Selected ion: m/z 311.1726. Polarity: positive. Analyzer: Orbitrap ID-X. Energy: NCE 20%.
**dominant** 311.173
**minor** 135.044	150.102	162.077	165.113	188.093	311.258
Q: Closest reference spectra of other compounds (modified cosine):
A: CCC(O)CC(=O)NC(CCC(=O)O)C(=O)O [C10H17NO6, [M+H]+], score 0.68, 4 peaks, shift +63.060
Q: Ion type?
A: [M+H]+
Q: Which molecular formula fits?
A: C15H18N8
Q: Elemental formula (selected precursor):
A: C15H19N8+
Q: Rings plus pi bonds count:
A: 11
